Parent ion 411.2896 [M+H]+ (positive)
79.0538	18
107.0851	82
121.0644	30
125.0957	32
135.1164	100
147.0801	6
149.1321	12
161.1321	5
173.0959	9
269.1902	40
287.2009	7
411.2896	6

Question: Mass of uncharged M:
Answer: 410.2821
Question: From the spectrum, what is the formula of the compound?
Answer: C27H38O3
Question: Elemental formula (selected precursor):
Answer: C27H39O3+
Question: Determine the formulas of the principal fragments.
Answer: 269.1902 C19H25O+; 135.1164 C10H15+; 125.0957 C8H13O+; 121.0644 C8H9O+; 107.0851 C8H11+
Question: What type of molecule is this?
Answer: Lipids and lipid-like molecules > Steroids and steroid derivatives > Steroid esters
Question: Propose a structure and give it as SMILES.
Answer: CC12C=CC(=O)C=C1CCC1C2CCC2(C)C(OC(=O)CCC3CCCC3)CCC12
Question: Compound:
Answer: Boldenone Cypionate
Question: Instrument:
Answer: Orbitrap ID-X
Question: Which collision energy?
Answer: NCE 20%
